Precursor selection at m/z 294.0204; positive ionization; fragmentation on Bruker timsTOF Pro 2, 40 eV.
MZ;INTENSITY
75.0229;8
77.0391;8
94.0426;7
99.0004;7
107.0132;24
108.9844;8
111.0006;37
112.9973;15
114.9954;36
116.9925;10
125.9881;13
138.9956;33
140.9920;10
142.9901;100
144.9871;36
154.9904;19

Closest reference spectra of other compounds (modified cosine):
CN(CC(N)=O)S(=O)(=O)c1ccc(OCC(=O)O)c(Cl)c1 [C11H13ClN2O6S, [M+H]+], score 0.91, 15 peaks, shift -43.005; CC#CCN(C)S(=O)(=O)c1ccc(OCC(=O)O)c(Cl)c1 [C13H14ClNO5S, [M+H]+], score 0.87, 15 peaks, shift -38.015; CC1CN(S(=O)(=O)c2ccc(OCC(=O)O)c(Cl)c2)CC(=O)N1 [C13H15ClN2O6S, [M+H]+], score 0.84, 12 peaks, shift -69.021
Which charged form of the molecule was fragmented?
[M+H]+
Composition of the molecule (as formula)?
C10H12ClNO5S
Fragment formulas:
154.9904 C7H4ClO2+; 138.9956 C7H4ClO+; 111.0006 C6H4Cl+; 108.9844 C6H2Cl+; 75.0229 C6H3+
Does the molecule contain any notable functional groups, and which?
carboxylic acid, sulfonamide, benzene ring, aryl chloride
Which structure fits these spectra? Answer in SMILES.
CCNS(=O)(=O)c1ccc(OCC(=O)O)c(Cl)c1
